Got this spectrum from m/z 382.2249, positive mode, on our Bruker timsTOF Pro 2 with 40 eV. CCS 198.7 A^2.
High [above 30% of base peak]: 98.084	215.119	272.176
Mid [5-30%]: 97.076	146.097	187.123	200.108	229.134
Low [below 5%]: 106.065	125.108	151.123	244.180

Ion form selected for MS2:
[M+H]+
Monoisotopic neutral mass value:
381.2165
Possible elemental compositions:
C18H36FNO2S2 (+1.2 ppm), C12H29FN9O2P (+2.7 ppm), C21H27N5O2 (+3.0 ppm), C26H27N3 (-7.5 ppm); 35 CHNOPSFCl formulas within 10 ppm
Identify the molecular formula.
C21H27N5O2
Formula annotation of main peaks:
272.176 C16H22N3O+; 215.119 C13H15N2O+; 146.097 C10H12N+; 98.084 C5H10N2+; 97.076 C5H9N2+
Output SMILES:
O=C1C(N2CCN(Cc3nnc(C4CC4)o3)CC2)CCCN1c1ccccc1
